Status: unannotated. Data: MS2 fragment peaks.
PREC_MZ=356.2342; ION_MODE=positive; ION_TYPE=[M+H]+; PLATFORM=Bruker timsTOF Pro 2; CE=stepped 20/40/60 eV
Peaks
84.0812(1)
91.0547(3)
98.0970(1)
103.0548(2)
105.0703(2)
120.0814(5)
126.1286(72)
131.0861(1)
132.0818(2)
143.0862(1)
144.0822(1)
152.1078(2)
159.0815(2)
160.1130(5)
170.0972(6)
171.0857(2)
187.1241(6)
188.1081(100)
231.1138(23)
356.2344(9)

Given [M+H]+, one obtains M = 356.2342 - 1.0073 = 355.2269 Da.
10 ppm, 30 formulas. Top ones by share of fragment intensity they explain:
C11H30FN9OS -2.5 ppm, 76%
C21H29N3O2 +2.7 ppm, 98%
C11H27F2N9O2 +3.8 ppm, 88%
C16H30ClN7 +5.1 ppm, 92%
C14H26FN9O +7.0 ppm, 87%
m/z 152.1078 fits C9H14NO+ from C21H29N3O2 but has no sub-formula in C16H30ClN7.
Fragment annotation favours C21H29N3O2, with a +2.7 ppm error and RDBE of 9.
Major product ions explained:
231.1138 C13H15N2O2+, loss of C8H15N
188.1081 C12H14NO+, loss of C9H16N2O
187.1241 C12H15N2+, loss of C9H15NO2
170.0972 C12H12N+, loss of C9H18N2O2
126.1286 C8H16N+, loss of C13H14N2O2
Formula C21H29N3O2 - structure O=C1CCCN1CC(NC(=O)N1CCC2(CCC2)CC1)c1ccccc1.
